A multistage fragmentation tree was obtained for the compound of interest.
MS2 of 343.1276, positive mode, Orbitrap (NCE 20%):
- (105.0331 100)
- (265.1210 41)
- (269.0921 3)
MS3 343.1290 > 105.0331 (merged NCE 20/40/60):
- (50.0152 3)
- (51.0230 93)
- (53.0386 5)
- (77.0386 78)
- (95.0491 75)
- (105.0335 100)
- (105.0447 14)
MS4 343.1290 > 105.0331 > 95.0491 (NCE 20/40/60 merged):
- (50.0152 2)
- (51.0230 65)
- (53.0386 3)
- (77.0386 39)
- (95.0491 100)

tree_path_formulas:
C18H19N2O5+ -(C11H14N2O4)-> C7H5O+
1. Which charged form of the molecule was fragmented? [M+H]+
2. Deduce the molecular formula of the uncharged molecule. C18H18N2O5
3. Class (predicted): Organic acids and derivatives > Carboxylic acids and derivatives > Amino acids, peptides, and analogues
4. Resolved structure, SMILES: C(Cc1ccc([N+](=O)[O-])cc1)(NC(=O)c1ccccc1)C(=O)OCC
